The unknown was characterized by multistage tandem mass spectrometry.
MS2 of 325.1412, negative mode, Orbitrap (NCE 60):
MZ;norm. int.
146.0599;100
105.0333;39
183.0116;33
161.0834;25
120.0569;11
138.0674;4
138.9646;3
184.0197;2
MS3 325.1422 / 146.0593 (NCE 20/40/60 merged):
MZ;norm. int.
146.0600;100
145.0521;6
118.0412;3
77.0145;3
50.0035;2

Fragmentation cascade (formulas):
C16H17N6O2-, minus C9H11N2O2 gives C7H6N4-
Which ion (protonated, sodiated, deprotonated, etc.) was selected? [M-H]-
Formula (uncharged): C16H18N6O2
Proposed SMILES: COc1ncccc1CNC(=O)Nc1cnc2c(c1)c(C)nn2C
